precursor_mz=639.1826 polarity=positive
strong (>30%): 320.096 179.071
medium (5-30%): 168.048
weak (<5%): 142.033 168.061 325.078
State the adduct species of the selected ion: [2M+H]+
What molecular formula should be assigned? C16H17NO4S
Compound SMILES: CC(NC(=O)Cc1ccsc1)c1ccc(OCC(=O)O)cc1
Instrument: Bruker timsTOF Pro 2
Energy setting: 20 eV
CCS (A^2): 236.9
